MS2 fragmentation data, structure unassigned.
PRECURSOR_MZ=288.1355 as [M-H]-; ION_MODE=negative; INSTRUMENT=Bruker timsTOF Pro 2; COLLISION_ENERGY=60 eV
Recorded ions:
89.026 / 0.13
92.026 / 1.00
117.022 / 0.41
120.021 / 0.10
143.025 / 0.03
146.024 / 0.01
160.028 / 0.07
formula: C15H19N3O3
smiles: CCc1nonc1NC(=O)c1ccc(OCC(C)C)cc1
